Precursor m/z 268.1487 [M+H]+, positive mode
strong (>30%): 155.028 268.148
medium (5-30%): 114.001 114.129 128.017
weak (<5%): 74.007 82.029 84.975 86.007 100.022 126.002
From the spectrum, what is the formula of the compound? C13H21N3OS
Molecular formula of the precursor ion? C13H22N3OS+
Which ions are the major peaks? 155.028 C6H7N2OS+; 128.017 C5H6NOS+; 114.129 C7H16N+
Q: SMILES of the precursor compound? CNc1snc(C)c1C(=O)N1CCCC(C)CC1
Instrument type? Bruker timsTOF Pro 2
CE: stepped 20/40/60 eV
